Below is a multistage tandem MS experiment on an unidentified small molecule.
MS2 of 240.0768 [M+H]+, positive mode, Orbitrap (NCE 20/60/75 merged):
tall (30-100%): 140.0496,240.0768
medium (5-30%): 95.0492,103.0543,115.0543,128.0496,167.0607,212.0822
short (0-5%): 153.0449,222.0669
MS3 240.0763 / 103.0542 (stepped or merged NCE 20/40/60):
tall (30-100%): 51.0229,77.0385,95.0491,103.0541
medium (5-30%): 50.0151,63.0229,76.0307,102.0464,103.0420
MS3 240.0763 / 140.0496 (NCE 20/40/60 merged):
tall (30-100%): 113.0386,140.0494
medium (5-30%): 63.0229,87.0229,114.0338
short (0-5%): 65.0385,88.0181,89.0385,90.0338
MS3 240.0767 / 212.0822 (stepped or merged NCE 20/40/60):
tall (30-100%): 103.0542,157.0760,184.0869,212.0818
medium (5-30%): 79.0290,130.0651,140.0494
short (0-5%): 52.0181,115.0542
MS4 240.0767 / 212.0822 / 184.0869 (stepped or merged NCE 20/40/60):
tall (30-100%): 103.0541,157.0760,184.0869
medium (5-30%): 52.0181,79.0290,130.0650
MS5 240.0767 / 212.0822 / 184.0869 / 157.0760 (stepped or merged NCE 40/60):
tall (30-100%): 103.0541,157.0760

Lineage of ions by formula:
C13H10N3O2+, minus CO gives C12H10N3O+, minus CO gives C11H10N3+, minus CHN gives C10H9N2+
Question: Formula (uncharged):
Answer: C13H9N3O2
Question: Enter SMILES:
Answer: O=C(O)c1cnn2c(-c3ccccc3)ccnc12
